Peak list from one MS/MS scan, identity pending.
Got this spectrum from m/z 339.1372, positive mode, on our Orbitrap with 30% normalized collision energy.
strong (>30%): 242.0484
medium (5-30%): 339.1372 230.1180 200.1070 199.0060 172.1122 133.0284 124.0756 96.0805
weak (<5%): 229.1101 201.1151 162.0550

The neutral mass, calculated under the [M+H]+ assumption, is 339.1372 - 1.0073 = 338.1299 Da.
Accurate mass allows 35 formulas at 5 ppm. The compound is C16H22N2O4S (-0.3 ppm, 7 rings plus double bonds).
Can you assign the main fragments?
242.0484 C10H12NO4S+, loss of C6H11N
230.1180 C14H16NO2+, loss of C2H7NO2S
199.0060 C8H7O4S+, loss of C8H16N2
133.0284 C8H5O2+, loss of C8H18N2O2S
124.0756 C7H10NO+, loss of C9H13NO3S
What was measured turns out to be C=C1CCN(C(=O)c2ccc(OC)c(S(=O)(=O)N(C)C)c2)CC1, i.e. C16H22N2O4S.
